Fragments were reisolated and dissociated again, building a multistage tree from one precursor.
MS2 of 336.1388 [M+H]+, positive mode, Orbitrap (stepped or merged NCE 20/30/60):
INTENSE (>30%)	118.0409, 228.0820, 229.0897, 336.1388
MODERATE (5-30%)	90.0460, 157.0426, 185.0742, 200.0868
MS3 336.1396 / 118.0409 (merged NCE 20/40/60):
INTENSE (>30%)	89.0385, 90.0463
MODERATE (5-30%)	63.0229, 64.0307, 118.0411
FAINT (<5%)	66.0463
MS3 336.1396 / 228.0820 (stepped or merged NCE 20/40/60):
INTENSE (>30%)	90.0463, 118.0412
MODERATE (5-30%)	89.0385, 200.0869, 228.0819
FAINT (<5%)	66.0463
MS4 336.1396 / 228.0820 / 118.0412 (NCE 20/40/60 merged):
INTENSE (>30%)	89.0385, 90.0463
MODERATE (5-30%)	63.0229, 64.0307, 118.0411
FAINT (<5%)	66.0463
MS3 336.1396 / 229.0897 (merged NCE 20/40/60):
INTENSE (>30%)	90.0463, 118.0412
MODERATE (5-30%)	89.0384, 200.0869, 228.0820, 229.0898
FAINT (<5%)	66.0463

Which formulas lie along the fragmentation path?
C21H19FNO2+, minus C13H13FNO gives C8H6O+
C21H19FNO2+, minus C7H8O gives C14H11FNO+, minus C6H5FN gives C8H6O+
C21H19FNO2+, minus C7H7O gives C14H12FNO+
FORMULA	C21H18FNO2
SMILES	Cc1cccc(OCc2ccc(C(=O)Nc3ccc(F)cc3)cc2)c1
NAME	N-(4-fluorophenyl)-4-[(3-methylphenoxy)methyl]benzamide
